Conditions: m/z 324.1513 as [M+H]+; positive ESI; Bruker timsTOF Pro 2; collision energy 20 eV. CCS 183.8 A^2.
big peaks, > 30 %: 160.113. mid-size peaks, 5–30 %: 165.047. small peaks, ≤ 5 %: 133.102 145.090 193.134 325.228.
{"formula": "C19H18FN3O", "fragments": "165.047 C8H6FN2O+", "rdbe": "12", "smiles": "c1cc(F)ccc1-c1nnc(CNc2cccc3c2CCCC3)o1"}
